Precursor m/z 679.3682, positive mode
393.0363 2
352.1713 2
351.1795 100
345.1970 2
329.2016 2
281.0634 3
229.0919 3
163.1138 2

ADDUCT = [2M+Na]+
FORMULA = C18H24N4O2
PRECURSOR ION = C36H48N8NaO4+
FRAGMENTS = 351.1795 C18H24N4NaO2+
RDBE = 9
SMILES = Cc1cc(C(=O)NCc2ccc(NC(N)=O)cc2)c(C)n1C(C)C
INSTRUMENT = Bruker timsTOF Pro 2
COLLISION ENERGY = stepped 20/40/60 eV
CCS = 254.4
